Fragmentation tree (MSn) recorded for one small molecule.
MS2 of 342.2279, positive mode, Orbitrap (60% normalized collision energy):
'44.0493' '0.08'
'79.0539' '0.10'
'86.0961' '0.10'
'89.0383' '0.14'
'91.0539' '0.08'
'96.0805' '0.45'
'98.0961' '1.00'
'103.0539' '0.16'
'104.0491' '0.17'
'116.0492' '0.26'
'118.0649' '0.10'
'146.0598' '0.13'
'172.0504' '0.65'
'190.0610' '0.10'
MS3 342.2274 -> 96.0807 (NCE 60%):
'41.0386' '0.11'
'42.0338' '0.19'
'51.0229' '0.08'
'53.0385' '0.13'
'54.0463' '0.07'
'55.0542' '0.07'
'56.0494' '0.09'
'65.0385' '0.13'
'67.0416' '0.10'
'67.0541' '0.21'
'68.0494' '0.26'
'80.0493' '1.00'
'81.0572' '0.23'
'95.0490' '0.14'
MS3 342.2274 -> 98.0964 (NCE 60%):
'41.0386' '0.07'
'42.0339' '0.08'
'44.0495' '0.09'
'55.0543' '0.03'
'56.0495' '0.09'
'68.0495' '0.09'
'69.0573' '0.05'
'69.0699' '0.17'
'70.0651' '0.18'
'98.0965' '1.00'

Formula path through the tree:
C19H28N5O+ -(C13H18N4O)-> C6H10N+
C19H28N5O+ -(C13H16N4O)-> C6H12N+
Which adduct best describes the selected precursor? [M+H]+. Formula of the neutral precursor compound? C19H27N5O. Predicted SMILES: c1ccccc1-c1n[nH]nc1C(=O)N1CCC(CN(C)C(C)C)CC1.
